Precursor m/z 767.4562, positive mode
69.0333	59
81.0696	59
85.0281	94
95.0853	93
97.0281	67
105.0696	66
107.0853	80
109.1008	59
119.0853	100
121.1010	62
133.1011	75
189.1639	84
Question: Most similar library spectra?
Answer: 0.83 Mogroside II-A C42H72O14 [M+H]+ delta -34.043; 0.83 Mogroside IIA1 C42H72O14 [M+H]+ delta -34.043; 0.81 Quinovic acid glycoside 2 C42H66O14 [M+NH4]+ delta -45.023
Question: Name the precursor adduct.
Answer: [M+H]+
Question: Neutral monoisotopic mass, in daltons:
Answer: 766.4503
Question: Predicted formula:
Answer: C41H66O13
Question: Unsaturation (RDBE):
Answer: 9
Question: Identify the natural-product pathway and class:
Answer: Terpenoids / Triterpenoids
Question: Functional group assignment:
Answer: carboxylic acid; alcohol; glycoside
Question: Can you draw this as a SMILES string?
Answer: CC1(C)CCC2(C(=O)O)CCC3(C)C(=CCC4C5(C)CCC(OC6OCC(O)C(O)C6OC6OC(CO)C(O)C(O)C6O)C(C)(CO)C5CCC43C)C2C1
Question: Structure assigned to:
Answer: Cauloside C
Question: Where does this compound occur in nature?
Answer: Hedera taurica, Caulophyllum thalictroides, Caulophyllum robustum and 9 more
Question: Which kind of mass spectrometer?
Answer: Orbitrap ID-X
Question: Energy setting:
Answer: NCE 60%
